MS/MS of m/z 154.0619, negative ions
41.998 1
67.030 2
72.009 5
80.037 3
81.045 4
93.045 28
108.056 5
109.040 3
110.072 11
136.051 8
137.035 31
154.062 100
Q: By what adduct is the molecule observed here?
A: [M-H]-
Q: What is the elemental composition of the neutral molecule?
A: C6H9N3O2
Q: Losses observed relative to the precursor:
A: H3N (ammonia) to 137.035, CO2 (carbon dioxide) to 110.072
Q: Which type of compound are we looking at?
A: Organic acids and derivatives > Carboxylic acids and derivatives > Amino acids, peptides, and analogues
Q: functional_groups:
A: carboxylic acid, primary amine, imidazole
Q: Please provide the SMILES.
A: C(N)(Cc1cnc[nH]1)C(=O)O
Q: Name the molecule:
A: L-histidine
Q: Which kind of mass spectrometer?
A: Orbitrap ID-X
Q: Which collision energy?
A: NCE 20%
